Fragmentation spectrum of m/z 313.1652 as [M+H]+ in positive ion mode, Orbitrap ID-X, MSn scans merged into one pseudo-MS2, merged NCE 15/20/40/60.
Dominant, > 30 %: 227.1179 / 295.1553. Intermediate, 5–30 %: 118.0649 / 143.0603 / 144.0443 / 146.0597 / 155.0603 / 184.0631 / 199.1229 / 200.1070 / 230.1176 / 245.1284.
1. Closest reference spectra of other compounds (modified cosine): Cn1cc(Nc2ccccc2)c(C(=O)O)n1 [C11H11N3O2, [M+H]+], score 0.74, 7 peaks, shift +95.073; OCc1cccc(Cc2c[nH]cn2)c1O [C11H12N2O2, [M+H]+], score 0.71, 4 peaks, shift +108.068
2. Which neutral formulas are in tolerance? C9H24N6O4S (-0.2 ppm), C17H28OS2 (-0.7 ppm), C17H20N4O2 (-2.2 ppm), C14H26F2O3S (+2.7 ppm); 16 CHNOPSFCl formulas within 5 ppm
3. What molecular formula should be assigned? C17H20N4O2
4. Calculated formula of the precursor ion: C17H21N4O2+
5. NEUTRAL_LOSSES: H2O (water) to 295.1553
6. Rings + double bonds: 10
7. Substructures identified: amide, benzene ring, indole, pyrazole
8. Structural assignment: CC(C)Cn1ccc2c(OCC(=O)Nc3ccn[nH]3)cccc21
